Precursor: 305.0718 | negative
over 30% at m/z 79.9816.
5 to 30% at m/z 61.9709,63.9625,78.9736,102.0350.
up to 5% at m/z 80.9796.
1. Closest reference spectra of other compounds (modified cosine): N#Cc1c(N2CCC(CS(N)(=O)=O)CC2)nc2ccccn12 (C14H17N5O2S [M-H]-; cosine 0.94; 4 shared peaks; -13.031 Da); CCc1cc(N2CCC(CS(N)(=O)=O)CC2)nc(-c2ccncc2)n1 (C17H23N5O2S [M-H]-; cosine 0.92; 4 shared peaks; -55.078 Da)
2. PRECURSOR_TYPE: [M-H]-
3. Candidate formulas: C13H20ClO4P (+1.0 ppm), C13H14N4O3S (+1.4 ppm), C11H21Cl2FO4 (-3.3 ppm); 66 CHNOPSFCl formulas within 10 ppm
4. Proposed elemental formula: C13H14N4O3S
5. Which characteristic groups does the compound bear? amide; sulfonamide; benzene ring; pyrrolidine
6. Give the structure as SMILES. c1cccc2nc(C(=O)N3CCC(S(N)(=O)=O)C3)cnc12
7. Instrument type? Bruker timsTOF Pro 2
8. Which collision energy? 60 eV
9. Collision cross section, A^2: 174.0
